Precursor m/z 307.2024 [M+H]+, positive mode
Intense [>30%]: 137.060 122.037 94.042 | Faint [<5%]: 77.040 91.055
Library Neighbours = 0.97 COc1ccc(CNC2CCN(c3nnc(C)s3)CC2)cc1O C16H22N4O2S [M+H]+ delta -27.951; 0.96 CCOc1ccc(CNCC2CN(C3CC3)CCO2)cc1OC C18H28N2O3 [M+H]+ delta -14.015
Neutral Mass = 306.1943
Candidate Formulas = C17H26N2O3 (+2.6 ppm), C15H23FN6 (-5.6 ppm), C17H29ClF2 (+8.3 ppm); 14 CHNOPSFCl formulas within 10 ppm
Formula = C17H26N2O3
Fragments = 137.060 C8H9O2+; 122.037 C7H6O2+; 94.042 C6H6O+
Groups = phenol, methoxy, tertiary amine, benzene ring, piperazine
Name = 2-methoxy-4-{[4-(oxan-4-yl)piperazin-1-yl]methyl}phenol
Smiles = c1(CN2CCN(C3CCOCC3)CC2)ccc(O)c(OC)c1
Instrument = Bruker timsTOF Pro 2
Collision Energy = 60 eV
Ccs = 181.2
